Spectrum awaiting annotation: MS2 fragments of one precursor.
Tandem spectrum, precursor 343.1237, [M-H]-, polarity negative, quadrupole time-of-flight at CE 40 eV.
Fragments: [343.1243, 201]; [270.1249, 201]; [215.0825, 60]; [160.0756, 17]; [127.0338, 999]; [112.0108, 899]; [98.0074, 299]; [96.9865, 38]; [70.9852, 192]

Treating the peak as [M-H]- leaves a neutral of 343.1237 + 1.0073 = 344.1310 Da.
Formula: C17H20N4O2S, +0.8 ppm, RDBE 10 (one of 72 candidates at 10 ppm).
Taking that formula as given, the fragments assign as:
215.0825 C12H11N2O2-, loss of C5H8N2S
127.0338 C5H7N2S-, loss of C12H12N2O2
112.0108 C4H4N2S-, loss of C13H15N2O2
98.0074 C4H4NS-, loss of C13H15N3O2
Pieces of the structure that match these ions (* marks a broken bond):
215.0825 *C(=O)NCc1cccc(N2CCCC2=O)c1
127.0338 *c1c(C)nsc1NC
98.0074 *c1snc(C)c1*
Here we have 3-methyl-5-(methylamino)-N-{[3-(2-oxopyrrolidin-1-yl)phenyl]methyl}-1,2-thiazole-4-carboxamide, C17H20N4O2S, whose SMILES is CNc1snc(C)c1C(=O)NCc1cccc(N2CCCC2=O)c1.
